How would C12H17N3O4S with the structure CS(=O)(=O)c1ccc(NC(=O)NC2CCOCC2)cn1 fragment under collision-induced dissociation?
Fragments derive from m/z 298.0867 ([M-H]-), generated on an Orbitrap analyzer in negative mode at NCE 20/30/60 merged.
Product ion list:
m=92.037 h=8,
m=102.035 h=2,
m=108.032 h=54,
m=155.999 h=10,
m=171.023 h=100
